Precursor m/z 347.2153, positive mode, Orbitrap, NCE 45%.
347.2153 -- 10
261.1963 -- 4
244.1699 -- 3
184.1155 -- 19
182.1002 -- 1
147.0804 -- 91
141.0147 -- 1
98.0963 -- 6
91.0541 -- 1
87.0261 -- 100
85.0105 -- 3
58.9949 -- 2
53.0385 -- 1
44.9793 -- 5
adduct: [M+H]+
neutral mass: 346.2079
candidate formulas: C20H30N2OS (+0.4 ppm), C17H28F2N2O3 (+3.5 ppm), C15H25F3N6 (-3.6 ppm), C22H31ClO (+4.9 ppm); 16 CHNOPSFCl formulas within 5 ppm
formula: C20H30N2OS
fragments: 261.1963 C16H25N2O+; 184.1155 C10H18NS+; 147.0804 C10H11O+; 98.0963 C6H12N+; 87.0261 C4H7S+; 85.0105 C4H5S+; 44.9793 CHS+
smiles: CCCc1ccc(C(=O)NCC2CCN(C3CCSC3)CC2)cc1
